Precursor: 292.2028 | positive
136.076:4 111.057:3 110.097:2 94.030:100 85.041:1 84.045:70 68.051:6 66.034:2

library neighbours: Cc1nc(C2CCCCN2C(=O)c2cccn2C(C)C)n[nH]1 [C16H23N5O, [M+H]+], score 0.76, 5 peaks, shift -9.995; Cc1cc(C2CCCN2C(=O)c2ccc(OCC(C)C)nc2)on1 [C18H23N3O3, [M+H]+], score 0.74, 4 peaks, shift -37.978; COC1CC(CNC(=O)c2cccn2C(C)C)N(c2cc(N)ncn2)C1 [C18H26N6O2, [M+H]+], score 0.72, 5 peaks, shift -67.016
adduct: [M+H]+
neutral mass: 291.1947
candidate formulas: C16H25N3O2 (+2.9 ppm), C15H30ClNO2 (-3.4 ppm), C13H29N3O2S (-8.7 ppm), C11H23F2N7 (-9.5 ppm); 9 CHNOPSFCl formulas within 10 ppm
formula: C16H25N3O2
smiles: CC(C)n1cccc1C(=O)NC1CC(=O)N(C(C)(C)C)C1
name: N-(1-tert-butyl-5-oxopyrrolidin-3-yl)-1-(propan-2-yl)-1H-pyrrole-2-carboxamide
instrument: Bruker timsTOF Pro 2
collision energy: 60 eV
ccs: 172.8
